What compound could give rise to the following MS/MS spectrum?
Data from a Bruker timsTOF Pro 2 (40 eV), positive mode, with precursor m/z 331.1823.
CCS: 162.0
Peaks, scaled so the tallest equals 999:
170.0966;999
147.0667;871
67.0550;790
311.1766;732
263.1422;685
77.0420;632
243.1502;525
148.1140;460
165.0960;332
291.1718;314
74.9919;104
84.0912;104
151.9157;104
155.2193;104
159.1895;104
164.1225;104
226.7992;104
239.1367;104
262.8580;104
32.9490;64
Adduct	[M+H]+
Neutral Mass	330.1755
Fragments	311.1766 C16H24FN2O3+; 291.1718 C16H23N2O3+; 170.0966 C12H12N+; 147.0667 C9H9NO+; 67.0550 C5H7+
Formula	C16H24F2N2O3
Smiles	C1CC(C2CCC(C(N)=O)O2)CCN1C(=O)C1(C(C)(F)F)CC1
